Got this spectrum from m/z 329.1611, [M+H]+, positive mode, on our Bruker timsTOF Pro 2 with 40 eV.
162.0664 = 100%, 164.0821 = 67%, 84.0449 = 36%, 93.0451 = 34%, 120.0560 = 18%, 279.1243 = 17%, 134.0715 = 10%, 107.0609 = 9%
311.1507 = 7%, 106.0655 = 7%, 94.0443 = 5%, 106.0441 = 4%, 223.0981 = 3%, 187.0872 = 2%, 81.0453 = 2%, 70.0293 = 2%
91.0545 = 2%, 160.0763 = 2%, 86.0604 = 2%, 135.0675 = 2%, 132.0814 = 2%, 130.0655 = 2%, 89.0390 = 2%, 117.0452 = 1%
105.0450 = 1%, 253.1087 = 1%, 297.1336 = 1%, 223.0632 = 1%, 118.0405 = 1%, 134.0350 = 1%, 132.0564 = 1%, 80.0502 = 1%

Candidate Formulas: C17H20N4O3 (+0.9 ppm), C15H22F2N4S (+1.5 ppm), C16H25ClN2O3 (-4.7 ppm); 45 CHNOPSFCl formulas within 10 ppm
Formula: C17H20N4O3
Fragments: 164.0821 C8H10N3O+; 162.0664 C8H8N3O+; 84.0449 C4H6NO+
Diagnostic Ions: 91.0545 = benzyl/tropylium
Smiles: COCc1cccc(NC(=O)c2ccnc(N3CCOCC3)n2)c1
